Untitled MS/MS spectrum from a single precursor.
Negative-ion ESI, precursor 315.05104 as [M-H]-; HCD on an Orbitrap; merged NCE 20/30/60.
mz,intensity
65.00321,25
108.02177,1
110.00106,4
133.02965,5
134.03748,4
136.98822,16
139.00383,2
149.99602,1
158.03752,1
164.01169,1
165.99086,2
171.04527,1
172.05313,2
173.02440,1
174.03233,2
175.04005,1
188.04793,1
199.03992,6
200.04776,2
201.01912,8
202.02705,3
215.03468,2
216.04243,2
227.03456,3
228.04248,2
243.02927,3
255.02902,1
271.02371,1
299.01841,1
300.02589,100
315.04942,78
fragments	300.02589 C15H8O7-, 134.03748 C8H6O2-, 133.02965 C8H5O2-
formula	C16H12O7
rdbe	11
class	Phenylpropanoids and polyketides > Flavonoids > O-methylated flavonoids
smiles	COc1c(O)cc2oc(-c3ccc(O)c(O)c3)cc(=O)c2c1O
name	6-Methoxyluteolin
